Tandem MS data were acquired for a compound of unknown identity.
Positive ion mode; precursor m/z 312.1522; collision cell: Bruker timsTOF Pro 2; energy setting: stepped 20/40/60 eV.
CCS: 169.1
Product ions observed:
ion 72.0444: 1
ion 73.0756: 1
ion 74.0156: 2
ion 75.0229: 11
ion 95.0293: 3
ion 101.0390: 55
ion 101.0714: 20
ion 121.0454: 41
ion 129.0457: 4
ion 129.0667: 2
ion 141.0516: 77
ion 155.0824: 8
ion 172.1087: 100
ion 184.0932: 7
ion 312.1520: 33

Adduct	[M+H]+
Formula	C15H19F2N3O2
Smiles	C1CN(C(=O)CN(C)C(C)c2cc(F)ccc2F)CC(=O)N1
Name	4-(2-{[1-(2,5-difluorophenyl)ethyl](methyl)amino}acetyl)piperazin-2-one
